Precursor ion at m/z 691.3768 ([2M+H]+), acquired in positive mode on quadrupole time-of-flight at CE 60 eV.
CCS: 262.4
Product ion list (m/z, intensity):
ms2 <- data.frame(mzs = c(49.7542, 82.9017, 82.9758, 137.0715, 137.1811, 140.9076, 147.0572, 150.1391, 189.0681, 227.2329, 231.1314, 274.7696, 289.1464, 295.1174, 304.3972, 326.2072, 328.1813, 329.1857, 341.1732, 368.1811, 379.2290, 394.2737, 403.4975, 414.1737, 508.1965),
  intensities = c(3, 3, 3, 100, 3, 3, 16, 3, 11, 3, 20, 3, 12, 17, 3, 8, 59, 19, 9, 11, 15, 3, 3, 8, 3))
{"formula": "C19H24FN3O2", "groups": "amide; alcohol; benzene ring; piperidine; pyrazole; aryl fluoride", "smiles": "CC(C)n1cc(C(=O)N2CCC(O)(Cc3cccc(F)c3)CC2)cn1", "name": "4-[(3-fluorophenyl)methyl]-1-[1-(propan-2-yl)-1H-pyrazole-4-carbonyl]piperidin-4-ol"}
